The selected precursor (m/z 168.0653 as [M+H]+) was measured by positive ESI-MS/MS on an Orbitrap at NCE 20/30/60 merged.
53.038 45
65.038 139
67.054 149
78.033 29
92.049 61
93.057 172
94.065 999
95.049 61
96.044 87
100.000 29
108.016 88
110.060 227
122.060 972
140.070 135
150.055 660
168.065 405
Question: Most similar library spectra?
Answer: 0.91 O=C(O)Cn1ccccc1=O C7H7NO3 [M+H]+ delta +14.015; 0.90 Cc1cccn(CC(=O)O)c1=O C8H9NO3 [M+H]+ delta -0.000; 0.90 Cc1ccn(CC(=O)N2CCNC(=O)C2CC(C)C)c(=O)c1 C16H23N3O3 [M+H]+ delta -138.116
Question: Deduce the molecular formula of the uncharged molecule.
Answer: C8H9NO3
Question: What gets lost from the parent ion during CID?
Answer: H2O (water) to 150.055; CO (carbon monoxide) to 140.070; CH2O2 (formic acid (or H2O + CO)) to 122.060
Question: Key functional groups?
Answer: carboxylic acid, pyridine
Question: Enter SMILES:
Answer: Cc1ccn(CC(=O)O)c(=O)c1
